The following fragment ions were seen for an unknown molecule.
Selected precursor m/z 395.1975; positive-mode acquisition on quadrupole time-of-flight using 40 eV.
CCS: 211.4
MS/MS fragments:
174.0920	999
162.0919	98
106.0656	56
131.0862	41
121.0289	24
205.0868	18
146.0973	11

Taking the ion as [M+H]+, the neutral mass is 395.1975 - 1.0073 = 394.1902 Da.
88 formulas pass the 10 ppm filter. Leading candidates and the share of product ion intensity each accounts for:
C20H27FN2O5 -0.4 ppm, 100%
C16H26N8O2S +0.7 ppm, 100%
C23H26N2O4 +2.5 ppm, 100%
C21H23FN6O -3.8 ppm, 99%
Result: C23H26N2O4 (+2.5 ppm, RDBE 12). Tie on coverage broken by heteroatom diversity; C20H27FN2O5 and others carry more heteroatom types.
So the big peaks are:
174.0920 C11H12NO+, loss of C12H15NO3
162.0919 C10H12NO+, loss of C13H15NO3
131.0862 C10H11+, loss of C13H16N2O4
106.0656 C7H8N+, loss of C16H19NO4
Substructures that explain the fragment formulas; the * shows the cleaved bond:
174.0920 *Cc1ccc(N2CCCC2=O)cc1
162.0919 *c1ccc(N2CCCC2=O)cc1
106.0656 *NCc1ccc(*)cc1
Match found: C23H26N2O4 / O=C(NCc1ccc(N2CCCC2=O)cc1)c1ccc(OCC2CCCO2)cc1
